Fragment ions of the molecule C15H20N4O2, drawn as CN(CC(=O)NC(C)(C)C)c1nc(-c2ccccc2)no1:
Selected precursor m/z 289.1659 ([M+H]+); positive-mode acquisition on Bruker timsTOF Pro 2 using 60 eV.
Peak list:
dominant, >30%: 77.039 [C6H5+] 145.041 [C8H5N2O+]
intermediate, 5-30%: 88.040 117.045 [C7H5N2+]
minor, <5%: 87.056 [C3H7N2O+] 104.050
